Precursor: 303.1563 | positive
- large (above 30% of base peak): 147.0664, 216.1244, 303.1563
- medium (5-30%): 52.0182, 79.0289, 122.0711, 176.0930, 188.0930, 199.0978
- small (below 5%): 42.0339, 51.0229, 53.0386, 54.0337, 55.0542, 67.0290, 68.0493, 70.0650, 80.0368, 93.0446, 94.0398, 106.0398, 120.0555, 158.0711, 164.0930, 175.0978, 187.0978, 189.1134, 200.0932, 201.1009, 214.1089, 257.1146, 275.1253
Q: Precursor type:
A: [M+H]+
Q: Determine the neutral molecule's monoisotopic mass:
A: 302.1491
Q: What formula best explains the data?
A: C14H18N6O2
Q: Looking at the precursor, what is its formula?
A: C14H19N6O2+
Q: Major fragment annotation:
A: 216.1244 C11H14N5+; 176.0930 C8H10N5+; 147.0664 C7H7N4+
Q: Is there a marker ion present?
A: 70.0650 = pyrrolinium (proline/pyrrolidine immonium)
Q: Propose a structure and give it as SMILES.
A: Cc1nc(N2CCC(N3CCOC3=O)C2)c2cnn(C)c2n1
Q: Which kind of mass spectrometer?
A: Orbitrap ID-X, MSn scans merged into one pseudo-MS2
Q: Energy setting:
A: NCE 20/40/60 merged
